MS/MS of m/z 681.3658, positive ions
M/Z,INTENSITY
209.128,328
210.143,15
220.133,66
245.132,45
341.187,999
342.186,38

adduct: [2M+H]+
formula: C20H24N2O3
fragments: 341.187 C20H25N2O3+; 209.128 C11H17N2O2+
smiles: Cc1cc(C)c(C(=O)NC2CCN(C(=O)CCc3ccccc3)C2)o1
instrument: Bruker timsTOF Pro 2
collision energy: 40 eV
ccs: 277.9
